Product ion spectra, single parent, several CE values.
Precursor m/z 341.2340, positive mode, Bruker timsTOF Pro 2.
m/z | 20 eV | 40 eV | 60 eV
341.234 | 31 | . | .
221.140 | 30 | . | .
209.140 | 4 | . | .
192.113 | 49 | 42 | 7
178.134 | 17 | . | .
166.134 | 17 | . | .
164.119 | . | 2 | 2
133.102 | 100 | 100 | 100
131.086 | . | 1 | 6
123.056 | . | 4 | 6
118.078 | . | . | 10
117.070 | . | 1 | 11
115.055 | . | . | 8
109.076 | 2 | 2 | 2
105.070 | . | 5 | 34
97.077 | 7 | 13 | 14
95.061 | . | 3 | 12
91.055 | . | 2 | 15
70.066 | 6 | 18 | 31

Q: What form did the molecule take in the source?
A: [M+H]+
Q: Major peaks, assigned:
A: 221.140 C11H17N4O+; 192.113 C10H14N3O+; 166.134 C9H16N3+; 133.102 C10H13+; 118.078 C9H10+; 117.070 C9H9+; 105.070 C8H9+; 97.077 C5H9N2+
Q: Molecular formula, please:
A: C20H28N4O
Q: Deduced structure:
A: Cc1cc(C)c(CNC(=O)N2CCCC2Cc2ccnn2C)c(C)c1
Q: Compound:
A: (2S)-2-[(1-methyl-1H-pyrazol-5-yl)methyl]-N-[(2,4,6-trimethylphenyl)methyl]pyrrolidine-1-carboxamide
